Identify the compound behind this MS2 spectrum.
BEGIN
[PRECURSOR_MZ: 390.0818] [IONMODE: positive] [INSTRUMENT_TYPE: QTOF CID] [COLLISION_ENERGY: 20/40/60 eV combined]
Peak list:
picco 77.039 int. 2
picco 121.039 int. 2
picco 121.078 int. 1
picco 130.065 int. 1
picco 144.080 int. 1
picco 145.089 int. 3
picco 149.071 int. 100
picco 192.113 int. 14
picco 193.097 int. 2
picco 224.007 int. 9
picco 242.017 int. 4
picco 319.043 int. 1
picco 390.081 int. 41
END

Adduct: [M+H]+
Fragments: 224.007 C10H11BrN+; 192.113 C10H14N3O+; 149.071 C8H9N2O+
Formula: C18H20BrN3O2
Smiles: O=C(c1[nH]nc2c1CCCC2)N1CCOC(c2cccc(Br)c2)C1
